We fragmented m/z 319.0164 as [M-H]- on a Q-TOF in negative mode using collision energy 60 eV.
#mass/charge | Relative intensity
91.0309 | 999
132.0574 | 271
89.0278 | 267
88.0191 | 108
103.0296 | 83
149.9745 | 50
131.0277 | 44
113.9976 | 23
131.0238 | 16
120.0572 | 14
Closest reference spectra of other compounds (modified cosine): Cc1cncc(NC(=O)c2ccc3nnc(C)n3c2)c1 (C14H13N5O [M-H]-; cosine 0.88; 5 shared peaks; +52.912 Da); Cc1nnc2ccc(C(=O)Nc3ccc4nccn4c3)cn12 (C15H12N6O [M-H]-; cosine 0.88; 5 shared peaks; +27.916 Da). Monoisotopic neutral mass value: 320.0232. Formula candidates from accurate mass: C14H10Cl2N4O (+1.6 ppm), C16H10ClFO4 (-4.7 ppm), C11H13ClF4O2S (-7.5 ppm), C10H10FN2O7P (+8.5 ppm), C15H4F4N2O2 (+8.7 ppm); 98 CHNOPSFCl formulas within 10 ppm. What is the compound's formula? C14H10Cl2N4O. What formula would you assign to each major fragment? 149.9745 C7HClNO-; 132.0574 C7H6N3-; 103.0296 C6H3N2-; 89.0278 C6H3N-; 88.0191 C6H2N-. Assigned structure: Cc1nnc2ccc(C(=O)Nc3ccc(Cl)c(Cl)c3)cn12.
